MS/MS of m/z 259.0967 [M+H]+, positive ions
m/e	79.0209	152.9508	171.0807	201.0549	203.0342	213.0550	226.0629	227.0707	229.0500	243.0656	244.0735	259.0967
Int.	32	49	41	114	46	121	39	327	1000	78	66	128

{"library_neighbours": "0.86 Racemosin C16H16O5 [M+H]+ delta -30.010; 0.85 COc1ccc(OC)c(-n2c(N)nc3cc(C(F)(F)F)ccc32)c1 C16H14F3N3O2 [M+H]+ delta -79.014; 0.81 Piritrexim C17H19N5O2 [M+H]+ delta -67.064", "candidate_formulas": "C7H16ClFN4O3 (-0.3 ppm), C15H14O4 (+0.8 ppm), C8H11F5N4 (-3.7 ppm), C16H10N4 (-4.4 ppm), C9H15N4O3P (+4.8 ppm); 14 CHNOPSFCl formulas within 5 ppm", "formula": "C15H14O4", "precursor_ion": "C15H15O4+", "class": "Pyranocoumarins", "smiles": "COc1c2c(cc3oc(=O)ccc13)OC(C)(C)C=C2", "name": "Xanthoxyletin", "instrument": "Orbitrap ID-X", "collision_energy": "NCE 45%"}
